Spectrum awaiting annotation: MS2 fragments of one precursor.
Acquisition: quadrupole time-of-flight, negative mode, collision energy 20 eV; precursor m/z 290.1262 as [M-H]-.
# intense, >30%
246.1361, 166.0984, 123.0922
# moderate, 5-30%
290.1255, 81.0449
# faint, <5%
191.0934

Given [M-H]-, one obtains M = 290.1262 + 1.0073 = 291.1335 Da.
Neutral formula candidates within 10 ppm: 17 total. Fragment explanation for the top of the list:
C13H17N5O3 +1.2 ppm, 100%
C11H22N3O4P -4.5 ppm, 100%
C12H22ClN3O3 -5.1 ppm, 100%
Coverage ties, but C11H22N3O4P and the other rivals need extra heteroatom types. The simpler C13H17N5O3 is right (+1.2 ppm; RDBE 8).
Reading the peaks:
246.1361 C12H16N5O-, loss of carbon dioxide (CO2)
166.0984 C8H12N3O-, loss of C5H4N2O2
123.0922 C7H11N2-, loss of C6H5N3O3
81.0449 C4H5N2-, loss of C9H11N3O3
Suggested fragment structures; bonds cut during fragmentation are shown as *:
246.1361 *Cn1ccc(NC(=O)c2cnn(C(C)C)c2C)n1
166.0984 *NC(=O)c1cnn(C(C)C)c1C
123.0922 *c1cnn(C(C)C)c1C
Compound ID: 2-{3-[5-methyl-1-(propan-2-yl)-1H-pyrazole-4-amido]-1H-pyrazol-1-yl}acetic acid; molecular formula C13H17N5O3; SMILES Cc1c(C(=O)Nc2ccn(CC(=O)O)n2)cnn1C(C)C
